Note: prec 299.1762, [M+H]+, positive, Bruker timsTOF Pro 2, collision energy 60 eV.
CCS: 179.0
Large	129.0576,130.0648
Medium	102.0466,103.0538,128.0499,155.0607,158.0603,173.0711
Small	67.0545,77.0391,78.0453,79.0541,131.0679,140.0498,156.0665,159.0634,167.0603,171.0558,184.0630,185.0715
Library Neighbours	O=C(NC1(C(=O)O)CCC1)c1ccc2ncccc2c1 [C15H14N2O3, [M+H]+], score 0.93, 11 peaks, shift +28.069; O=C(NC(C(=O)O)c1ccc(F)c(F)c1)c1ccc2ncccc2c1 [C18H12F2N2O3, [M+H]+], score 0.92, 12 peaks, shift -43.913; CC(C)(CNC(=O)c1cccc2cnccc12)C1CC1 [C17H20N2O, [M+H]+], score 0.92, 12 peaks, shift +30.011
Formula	C18H22N2O2
Rdbe	9
Name	N-[(1-hydroxycycloheptyl)methyl]quinoline-5-carboxamide
Smiles	O=C(NCC1(O)CCCCCC1)c1cccc2ncccc12
